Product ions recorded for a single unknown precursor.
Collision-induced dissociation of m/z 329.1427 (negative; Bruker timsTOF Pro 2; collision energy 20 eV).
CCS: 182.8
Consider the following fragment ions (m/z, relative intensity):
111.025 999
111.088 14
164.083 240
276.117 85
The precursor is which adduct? [M-H]-. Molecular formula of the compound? C17H19FN4O2. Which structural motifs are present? amide; nitrile; benzene ring; pyrazole; aryl fluoride. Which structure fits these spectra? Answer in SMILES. Cc1cc(NC(=O)CCCOc2ccccc2F)n(CCC#N)n1.
